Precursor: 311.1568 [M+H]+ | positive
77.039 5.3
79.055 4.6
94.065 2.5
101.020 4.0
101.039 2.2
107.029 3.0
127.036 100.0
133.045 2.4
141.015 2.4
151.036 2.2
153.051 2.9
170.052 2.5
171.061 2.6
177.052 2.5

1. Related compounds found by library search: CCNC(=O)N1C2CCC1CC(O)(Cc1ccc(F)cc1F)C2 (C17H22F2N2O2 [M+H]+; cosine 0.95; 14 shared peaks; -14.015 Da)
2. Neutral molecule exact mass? 310.1493
3. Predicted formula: C16H20F2N2O2
4. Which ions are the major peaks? 127.036 C7H5F2+, 79.055 C6H7+, 77.039 C6H5+
5. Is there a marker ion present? 77.039 = phenyl
6. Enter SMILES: CNC(=O)N1C2CCC1CC(O)(Cc1ccc(F)cc1F)C2
7. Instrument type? Bruker timsTOF Pro 2
8. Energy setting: 60 eV
9. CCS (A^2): 170.8
